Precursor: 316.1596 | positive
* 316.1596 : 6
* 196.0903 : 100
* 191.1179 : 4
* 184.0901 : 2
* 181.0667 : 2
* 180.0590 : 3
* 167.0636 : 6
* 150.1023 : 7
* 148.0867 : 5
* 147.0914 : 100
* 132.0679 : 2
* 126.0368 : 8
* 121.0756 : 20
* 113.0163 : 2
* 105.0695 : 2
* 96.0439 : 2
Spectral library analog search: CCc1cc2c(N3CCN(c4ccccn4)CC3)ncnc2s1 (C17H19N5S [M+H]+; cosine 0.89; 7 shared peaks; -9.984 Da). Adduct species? [M+H]+. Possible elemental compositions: C16H21N5S (+1.8 ppm), C11H25NO9 (-1.9 ppm), C15H23ClFN3O (+3.0 ppm), C15H26ClN3S (-4.0 ppm); 14 CHNOPSFCl formulas within 5 ppm. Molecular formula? C16H21N5S. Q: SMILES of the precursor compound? CSc1nc(C)c(C)c(N2CCN(c3ccccn3)CC2)n1. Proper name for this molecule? 4,5-dimethyl-2-(methylsulfanyl)-6-[4-(pyridin-2-yl)piperazin-1-yl]pyrimidine. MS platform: Orbitrap ID-X. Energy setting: 45% (normalized).
